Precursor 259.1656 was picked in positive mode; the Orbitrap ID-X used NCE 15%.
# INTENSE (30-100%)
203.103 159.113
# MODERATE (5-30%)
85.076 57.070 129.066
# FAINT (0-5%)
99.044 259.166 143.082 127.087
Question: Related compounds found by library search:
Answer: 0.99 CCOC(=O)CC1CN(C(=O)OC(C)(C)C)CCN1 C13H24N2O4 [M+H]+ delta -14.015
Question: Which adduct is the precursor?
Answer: [M+H]+
Question: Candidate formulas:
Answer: C12H22N2O4 (+1.4 ppm), C13H18N6 (-3.8 ppm), C15H21F3 (-4.7 ppm)
Question: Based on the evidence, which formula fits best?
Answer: C12H22N2O4
Question: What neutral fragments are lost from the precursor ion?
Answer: C4H8 (butene) to 203.103, C5H8O2 (a Boc group, as isobutene + CO2) to 159.113
Question: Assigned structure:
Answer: N1CCN(C(=O)OC(C)(C)C)CC1CC(=O)OC
